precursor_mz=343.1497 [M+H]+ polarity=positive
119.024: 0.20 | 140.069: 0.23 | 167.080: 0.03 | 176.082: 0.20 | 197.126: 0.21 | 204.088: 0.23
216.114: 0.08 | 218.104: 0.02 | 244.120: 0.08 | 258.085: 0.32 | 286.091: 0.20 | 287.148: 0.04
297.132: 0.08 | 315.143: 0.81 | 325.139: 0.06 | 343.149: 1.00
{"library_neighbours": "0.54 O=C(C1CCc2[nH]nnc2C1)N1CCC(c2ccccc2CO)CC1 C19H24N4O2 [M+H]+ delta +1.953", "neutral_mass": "342.1416", "formula": "C14H17F3N6O", "fragments": "204.088 C9H10N5O+; 197.126 C8H16F3N2+; 140.069 C5H9F3N+", "rdbe": "8", "groups": "amide; tertiary amine; pyridine; piperazine; trifluoromethyl", "smiles": "c1cc(C(=O)N2CC(C)N(CC(F)(F)F)C(C)C2)nc2nn[nH]c12", "instrument": "Bruker timsTOF Pro 2", "collision_energy": "20 eV", "ccs": "170.1"}
